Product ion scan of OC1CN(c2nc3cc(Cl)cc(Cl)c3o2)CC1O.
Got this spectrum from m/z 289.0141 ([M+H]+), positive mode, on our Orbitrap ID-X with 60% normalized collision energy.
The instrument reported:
{"ions": [[67.042, 8.3, "C4H5N+"], [132.960, 44.5], [151.990, 8.4, "C7H3ClNO+"], [157.956, 8.3, "C6H2Cl2N+"], [160.955, 39.5], [187.966, 52.1, "C7H4Cl2NO+"], [199.966, 16.2, "C8H4Cl2NO+"], [201.969, 10.5], [214.977, 100.0, "C8H5Cl2N2O+"], [226.977, 26.4, "C9H5Cl2N2O+"], [244.988, 10.7, "C9H7Cl2N2O2+"], [252.993, 35.6, "C11H7Cl2N2O+"]]}
